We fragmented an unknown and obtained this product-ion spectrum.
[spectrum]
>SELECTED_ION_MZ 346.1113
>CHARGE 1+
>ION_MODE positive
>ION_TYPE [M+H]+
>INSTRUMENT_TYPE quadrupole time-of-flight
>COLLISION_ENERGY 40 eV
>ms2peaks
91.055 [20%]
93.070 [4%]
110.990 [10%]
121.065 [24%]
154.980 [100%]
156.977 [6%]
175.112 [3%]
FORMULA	C18H19NO4S
GROUPS	carboxylic acid; amide; methoxy; benzene ring; pyrrolidine; thiophene
SMILES	C(=O)(c1ccc(C(=O)O)s1)N1CCCC1Cc1ccccc1OC
